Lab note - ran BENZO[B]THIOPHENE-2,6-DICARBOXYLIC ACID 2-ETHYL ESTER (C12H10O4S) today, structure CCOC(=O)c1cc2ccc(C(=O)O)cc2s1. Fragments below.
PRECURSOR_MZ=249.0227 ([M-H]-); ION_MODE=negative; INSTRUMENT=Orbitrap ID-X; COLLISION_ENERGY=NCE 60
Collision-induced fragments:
44.998 | 28 "CHO2-" / 132.003 | 100 "C8H4S-" / 134.990 | 17 / 147.998 | 8 "C8H4OS-" / 205.032 | 5 "C11H9O2S-"
